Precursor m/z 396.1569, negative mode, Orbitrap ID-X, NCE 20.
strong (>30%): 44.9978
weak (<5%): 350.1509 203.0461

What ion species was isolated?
[M+HCOO]-
Determine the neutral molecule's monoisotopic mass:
351.1583
What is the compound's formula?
C20H21N3O3
Which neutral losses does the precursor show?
CH2O2 (formic acid from the adduct) to 350.1509
Give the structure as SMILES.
Cn1c(=O)oc2ccc(CNC(=O)NCC3CC3c3ccccc3)cc21
